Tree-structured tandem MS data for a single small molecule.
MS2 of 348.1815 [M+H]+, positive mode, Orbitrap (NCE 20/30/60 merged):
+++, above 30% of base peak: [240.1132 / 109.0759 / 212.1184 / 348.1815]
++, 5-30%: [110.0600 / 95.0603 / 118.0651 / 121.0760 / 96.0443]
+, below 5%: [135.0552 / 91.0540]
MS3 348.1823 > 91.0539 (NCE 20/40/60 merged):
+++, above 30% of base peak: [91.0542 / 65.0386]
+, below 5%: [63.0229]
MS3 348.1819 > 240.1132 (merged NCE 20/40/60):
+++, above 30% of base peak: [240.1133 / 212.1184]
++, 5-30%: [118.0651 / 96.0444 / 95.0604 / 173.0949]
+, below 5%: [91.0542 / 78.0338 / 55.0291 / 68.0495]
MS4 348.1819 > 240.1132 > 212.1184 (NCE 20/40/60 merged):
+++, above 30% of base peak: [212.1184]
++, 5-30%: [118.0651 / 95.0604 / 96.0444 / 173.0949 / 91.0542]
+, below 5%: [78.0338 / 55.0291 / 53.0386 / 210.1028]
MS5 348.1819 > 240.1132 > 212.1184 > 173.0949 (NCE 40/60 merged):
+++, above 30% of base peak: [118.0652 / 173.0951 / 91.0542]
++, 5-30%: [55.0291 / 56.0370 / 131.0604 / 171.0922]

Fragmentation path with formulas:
C20H22N5O+ -(C13H15N5O)-> C7H7+
C20H22N5O+ -(C6H8N2)-> C14H14N3O+ -(CO)-> C13H14N3+ -(C3H3)-> C10H11N3+
Suggest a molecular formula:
C20H21N5O
Proposed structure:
Cc1cccc(-c2nnc3n2CC(C(=O)Nc2cc(C)ccn2)CC3)c1
